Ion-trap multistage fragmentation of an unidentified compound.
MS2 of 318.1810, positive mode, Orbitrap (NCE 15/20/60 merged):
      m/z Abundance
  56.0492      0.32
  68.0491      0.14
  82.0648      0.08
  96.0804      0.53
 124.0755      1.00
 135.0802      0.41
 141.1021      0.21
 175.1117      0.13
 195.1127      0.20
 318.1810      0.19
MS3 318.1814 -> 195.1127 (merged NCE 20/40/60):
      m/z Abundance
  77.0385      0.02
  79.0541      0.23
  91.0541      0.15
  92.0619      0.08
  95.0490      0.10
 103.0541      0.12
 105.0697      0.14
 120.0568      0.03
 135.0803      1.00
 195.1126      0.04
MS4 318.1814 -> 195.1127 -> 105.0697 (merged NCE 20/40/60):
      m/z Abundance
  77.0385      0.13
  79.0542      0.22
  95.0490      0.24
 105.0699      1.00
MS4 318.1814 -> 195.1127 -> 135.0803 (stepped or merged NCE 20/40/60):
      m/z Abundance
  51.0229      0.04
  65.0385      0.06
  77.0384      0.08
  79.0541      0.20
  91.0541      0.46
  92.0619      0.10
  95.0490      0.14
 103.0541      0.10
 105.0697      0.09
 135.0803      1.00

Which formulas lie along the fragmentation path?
C17H24N3O3+ -(C7H9NO)-> C10H15N2O2+ -(C2H6N2O2)-> C8H9+
C17H24N3O3+ -(C7H9NO)-> C10H15N2O2+ -(CH4N2O)-> C9H11O+
- Adduct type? [M+H]+
- Assigned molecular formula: C17H23N3O3
- What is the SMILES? COc1cc(C)cc(CNC(=O)NC2CC(=O)N(C3CC3)C2)c1
